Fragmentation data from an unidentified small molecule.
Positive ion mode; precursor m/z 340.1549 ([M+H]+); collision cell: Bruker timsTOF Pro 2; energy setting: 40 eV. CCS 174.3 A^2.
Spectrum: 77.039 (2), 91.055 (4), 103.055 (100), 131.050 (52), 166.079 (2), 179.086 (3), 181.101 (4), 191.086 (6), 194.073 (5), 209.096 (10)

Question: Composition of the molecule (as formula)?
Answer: C20H21NO4
Question: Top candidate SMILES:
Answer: O=C(O)C1CN(C(=O)c2ccccc2CCc2ccccc2)CCO1
